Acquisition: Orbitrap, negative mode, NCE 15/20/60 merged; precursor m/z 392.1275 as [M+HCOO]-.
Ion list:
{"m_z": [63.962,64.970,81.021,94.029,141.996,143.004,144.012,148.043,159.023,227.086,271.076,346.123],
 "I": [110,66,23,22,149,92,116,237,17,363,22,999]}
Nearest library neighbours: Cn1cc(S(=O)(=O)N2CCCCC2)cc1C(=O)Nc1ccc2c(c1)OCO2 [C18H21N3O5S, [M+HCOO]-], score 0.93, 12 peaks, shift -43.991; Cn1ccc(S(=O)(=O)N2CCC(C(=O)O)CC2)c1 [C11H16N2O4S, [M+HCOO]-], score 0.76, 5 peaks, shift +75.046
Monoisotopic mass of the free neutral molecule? 347.1304
Which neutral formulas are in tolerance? C9H25N5O5S2 (-1.2 ppm), C19H22ClNO3 (+1.4 ppm), C17H21N3O3S (-3.1 ppm); 35 CHNOPSFCl formulas within 5 ppm
Deduce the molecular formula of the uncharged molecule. C17H21N3O3S
Exercise: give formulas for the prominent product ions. 346.123 C17H20N3O3S-, 227.086 C10H15N2O2S-, 148.043 C5H10NO2S-
Any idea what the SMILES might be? Cn1cc(S(=O)(=O)N2CCCCC2)cc1C(=O)Nc1ccccc1
Common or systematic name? 1-METHYL-N-PHENYL-4-(PIPERIDINE-1-SULFONYL)-1H-PYRROLE-2-CARBOXAMIDE
